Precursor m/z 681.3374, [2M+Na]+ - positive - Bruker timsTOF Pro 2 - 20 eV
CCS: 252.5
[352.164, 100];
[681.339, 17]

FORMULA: C18H23N3O3
